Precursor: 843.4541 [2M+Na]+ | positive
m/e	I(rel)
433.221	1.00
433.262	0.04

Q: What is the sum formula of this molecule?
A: C23H30N4O3
Q: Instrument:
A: Bruker timsTOF Pro 2
Q: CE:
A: 40 eV
Q: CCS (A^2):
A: 270.4
